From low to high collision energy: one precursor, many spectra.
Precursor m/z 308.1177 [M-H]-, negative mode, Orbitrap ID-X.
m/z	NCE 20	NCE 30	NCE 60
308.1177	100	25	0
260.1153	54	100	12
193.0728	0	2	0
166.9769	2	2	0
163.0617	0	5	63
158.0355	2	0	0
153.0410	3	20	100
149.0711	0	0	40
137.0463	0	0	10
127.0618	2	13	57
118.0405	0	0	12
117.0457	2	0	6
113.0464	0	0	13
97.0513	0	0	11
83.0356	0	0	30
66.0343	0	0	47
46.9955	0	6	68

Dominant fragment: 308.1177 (C13H18N5O2S-) at low energy, 153.0410 (C5H5N4O2-) at high energy.
What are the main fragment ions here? 260.1153 C12H14N5O2-, 163.0617 C7H7N4O-, 153.0410 C5H5N4O2-, 149.0711 C8H9N2O-, 127.0618 C4H7N4O-, 113.0464 C3H5N4O-, 97.0513 C3H5N4-, 83.0356 C2H3N4-
Determine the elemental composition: C13H19N5O2S
Structural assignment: n1c(NC(=O)C(CCSC)n2cccc2)n[nH]c1COC
